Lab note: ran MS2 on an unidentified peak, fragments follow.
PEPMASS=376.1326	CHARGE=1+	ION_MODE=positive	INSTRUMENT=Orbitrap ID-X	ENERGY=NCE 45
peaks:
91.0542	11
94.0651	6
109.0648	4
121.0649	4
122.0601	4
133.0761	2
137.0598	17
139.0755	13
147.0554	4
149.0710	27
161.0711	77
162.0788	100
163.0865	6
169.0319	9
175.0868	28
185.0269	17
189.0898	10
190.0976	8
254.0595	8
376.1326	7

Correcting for [M+H]+, the parent compound comes out at 376.1326 - 1.0073 = 375.1253 Da.
Mass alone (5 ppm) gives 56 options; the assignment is C18H21N3O4S, error +0.1 ppm, RDBE 10.
How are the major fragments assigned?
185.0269 C8H9O3S+, loss of C10H13N3O
175.0868 C10H11N2O+, loss of C8H11NO3S
169.0319 C8H9O2S+, loss of C10H13N3O2
162.0788 C9H10N2O+, loss of C9H12NO3S
161.0711 C9H9N2O+, loss of C9H13NO3S
149.0710 C8H9N2O+, loss of C10H13NO3S
91.0542 C7H7+, loss of C11H15N3O4S
Explained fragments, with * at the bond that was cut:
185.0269 *S(=O)(=O)c1ccc(OC)cc1C
175.0868 *CCc1nc(-c2ccco2)cn1C
162.0788 *Cc1nc(-c2ccco2)cn1C
161.0711 *Cc1nc(-c2ccco2)cn1C
Verdict: COc1ccc(S(=O)(=O)NCCc2nc(-c3ccco3)cn2C)c(C)c1 (formula C18H21N3O4S).
